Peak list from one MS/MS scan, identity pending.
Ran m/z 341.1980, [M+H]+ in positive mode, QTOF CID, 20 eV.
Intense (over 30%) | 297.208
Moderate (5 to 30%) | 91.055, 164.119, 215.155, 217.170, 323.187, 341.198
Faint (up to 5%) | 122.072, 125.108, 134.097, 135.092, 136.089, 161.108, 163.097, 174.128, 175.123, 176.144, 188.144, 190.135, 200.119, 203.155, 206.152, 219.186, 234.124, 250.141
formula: C19H24N4O2
smiles: CCCC1CN(c2ccc(C(=O)O)nn2)CCN1Cc1ccccc1
name: 6-(4-benzyl-3-propylpiperazin-1-yl)pyridazine-3-carboxylic acid
